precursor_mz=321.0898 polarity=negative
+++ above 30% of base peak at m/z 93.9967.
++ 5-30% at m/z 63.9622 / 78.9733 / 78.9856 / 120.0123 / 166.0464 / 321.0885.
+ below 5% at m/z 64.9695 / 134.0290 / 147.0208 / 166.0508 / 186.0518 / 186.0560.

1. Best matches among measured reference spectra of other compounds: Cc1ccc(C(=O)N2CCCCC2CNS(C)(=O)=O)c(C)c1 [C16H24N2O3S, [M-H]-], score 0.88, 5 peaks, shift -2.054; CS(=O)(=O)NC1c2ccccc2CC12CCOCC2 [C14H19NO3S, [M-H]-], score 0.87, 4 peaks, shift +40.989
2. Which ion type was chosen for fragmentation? [M-H]-
3. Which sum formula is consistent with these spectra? C13H17F3N2O2S
4. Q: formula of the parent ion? C13H16F3N2O2S-
5. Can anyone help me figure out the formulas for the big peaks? 166.0464 C9H6F2N-, 120.0123 C3H6NO2S-, 93.9967 CH4NO2S-, 78.9856 CH3O2S-, 78.9733 HNO2S-, 63.9622 O2S-
6. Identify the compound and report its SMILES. CS(=O)(=O)NC1CCN(Cc2ccc(C(F)(F)F)cc2)C1
7. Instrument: Bruker timsTOF Pro 2
8. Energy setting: 40 eV
9. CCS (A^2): 174.5
